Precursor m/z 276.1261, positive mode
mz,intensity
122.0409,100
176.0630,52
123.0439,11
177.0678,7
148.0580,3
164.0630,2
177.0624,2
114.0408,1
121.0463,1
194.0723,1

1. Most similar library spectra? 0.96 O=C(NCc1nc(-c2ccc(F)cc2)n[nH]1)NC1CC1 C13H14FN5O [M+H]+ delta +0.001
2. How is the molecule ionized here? [M+H]+
3. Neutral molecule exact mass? 275.1182
4. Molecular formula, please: C13H14FN5O
5. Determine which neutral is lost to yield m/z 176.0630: C4H8N2O
6. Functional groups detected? urea, benzene ring, aryl fluoride
7. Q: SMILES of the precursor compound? C=CCNC(=O)NCc1nc(-c2ccc(F)cc2)n[nH]1
8. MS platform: Bruker timsTOF Pro 2
9. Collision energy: 40 eV
10. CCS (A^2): 163.9
